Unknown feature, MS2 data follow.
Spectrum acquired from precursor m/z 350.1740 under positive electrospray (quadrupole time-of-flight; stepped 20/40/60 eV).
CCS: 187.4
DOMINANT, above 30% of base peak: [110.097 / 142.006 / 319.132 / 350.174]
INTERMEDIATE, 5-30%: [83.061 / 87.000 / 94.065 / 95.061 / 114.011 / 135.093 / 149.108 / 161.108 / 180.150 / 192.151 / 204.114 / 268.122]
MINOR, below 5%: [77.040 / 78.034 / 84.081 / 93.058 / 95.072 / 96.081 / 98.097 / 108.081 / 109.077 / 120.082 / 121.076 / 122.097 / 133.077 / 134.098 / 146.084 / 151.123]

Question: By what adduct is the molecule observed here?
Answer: [M+H]+
Question: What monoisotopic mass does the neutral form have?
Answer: 349.1669
Question: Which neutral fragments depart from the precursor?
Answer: CH5N (methylamine) to 319.132
Question: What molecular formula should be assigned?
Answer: C17H24ClN5O
Question: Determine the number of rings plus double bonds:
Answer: 8
Question: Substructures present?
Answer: amide, tertiary amine, piperidine, imidazole, aryl chloride
Question: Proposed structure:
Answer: CN1CCCC(CNC(=O)c2cc(Cl)cn2C)C1c1cncn1C
